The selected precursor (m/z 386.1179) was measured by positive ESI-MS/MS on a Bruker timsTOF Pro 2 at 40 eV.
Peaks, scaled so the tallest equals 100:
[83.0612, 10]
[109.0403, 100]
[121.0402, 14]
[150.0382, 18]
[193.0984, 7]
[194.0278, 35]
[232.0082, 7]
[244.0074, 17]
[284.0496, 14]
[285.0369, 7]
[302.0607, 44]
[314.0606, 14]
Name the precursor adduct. [M+H]+
Formula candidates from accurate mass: C14H14F3N7O3 (-1.0 ppm), C19H19N3O4S (+2.6 ppm), C12H13F6N7O (+5.3 ppm), C20H20FN3S2 (+6.1 ppm); 132 CHNOPSFCl formulas within 10 ppm
Neutral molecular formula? C19H19N3O4S
Report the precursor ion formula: C19H20N3O4S+
What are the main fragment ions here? 302.0607 C14H12N3O3S+; 194.0278 C9H8NO2S+; 109.0403 C5H5N2O+
Predicted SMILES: Cc1c(C(=O)Nc2ccc3sc(C(=O)O)cc3c2)cnn1C1CCOCC1
